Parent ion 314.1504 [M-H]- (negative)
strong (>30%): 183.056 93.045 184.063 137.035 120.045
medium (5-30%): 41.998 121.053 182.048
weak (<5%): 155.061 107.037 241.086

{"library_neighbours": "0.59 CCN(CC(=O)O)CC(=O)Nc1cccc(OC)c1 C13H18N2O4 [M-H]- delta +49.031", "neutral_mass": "315.1583", "candidate_formulas": "C15H23F2N3S (-1.3 ppm), C11H22N7O2P (+1.3 ppm), C17H21N3O3 (-2.0 ppm), C8H23FN7O3P (-2.3 ppm), C17H24ClF2N (+3.6 ppm); 16 CHNOPSFCl formulas within 5 ppm", "formula": "C17H21N3O3", "diagnostic_ions": "41.998 = cyanate", "smiles": "c1cc(Nc2ncccc2C(=O)NCC(C)O)ccc1OCC", "instrument": "Orbitrap ID-X", "collision_energy": "NCE 60"}
